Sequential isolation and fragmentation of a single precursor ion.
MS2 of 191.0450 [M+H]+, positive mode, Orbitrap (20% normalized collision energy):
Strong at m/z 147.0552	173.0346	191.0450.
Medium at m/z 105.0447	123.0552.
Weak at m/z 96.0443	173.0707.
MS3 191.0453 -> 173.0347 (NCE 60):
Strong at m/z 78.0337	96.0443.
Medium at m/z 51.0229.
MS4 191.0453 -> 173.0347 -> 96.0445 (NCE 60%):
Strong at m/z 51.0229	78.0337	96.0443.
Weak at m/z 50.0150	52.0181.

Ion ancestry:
C9H7N2O3+ -(H2O)-> C9H5N2O2+
Q: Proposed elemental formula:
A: C9H6N2O3
Q: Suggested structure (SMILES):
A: c1(C(=O)O)cnc2ccccn2c1=O
